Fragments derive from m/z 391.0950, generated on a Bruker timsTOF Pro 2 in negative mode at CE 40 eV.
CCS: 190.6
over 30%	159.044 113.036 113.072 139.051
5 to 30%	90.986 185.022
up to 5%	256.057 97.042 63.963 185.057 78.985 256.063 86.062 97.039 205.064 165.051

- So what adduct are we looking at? [M-H]-
- Which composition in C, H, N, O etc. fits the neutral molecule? C16H19F3N2O4S
- Canonical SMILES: CC(NC(=O)Cc1ccc(C(F)(F)F)cc1)C(=O)N1CCS(=O)(=O)CC1
